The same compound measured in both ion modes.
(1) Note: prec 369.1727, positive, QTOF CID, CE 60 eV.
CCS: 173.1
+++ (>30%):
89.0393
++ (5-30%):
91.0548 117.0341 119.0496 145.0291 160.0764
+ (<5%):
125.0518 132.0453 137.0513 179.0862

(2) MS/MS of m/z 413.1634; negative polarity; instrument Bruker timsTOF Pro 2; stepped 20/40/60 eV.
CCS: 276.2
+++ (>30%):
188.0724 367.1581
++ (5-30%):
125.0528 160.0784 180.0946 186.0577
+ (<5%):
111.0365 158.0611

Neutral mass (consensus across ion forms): 368.1654 from 369.1727 as [M+H]+, 368.1652 from 413.1634 as [M+HCOO]-
Formula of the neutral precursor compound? C20H21FN4O2. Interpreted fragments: from the [M+HCOO]- precursor, 367.1581 C20H20FN4O2-; 180.0946 C9H11FN3-; 158.0611 C10H8NO-; 125.0528 C6H6FN2-. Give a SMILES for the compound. CN1CC(C(=O)N2CCN(c3cncc(F)c3)CC2)c2ccccc2C1=O.
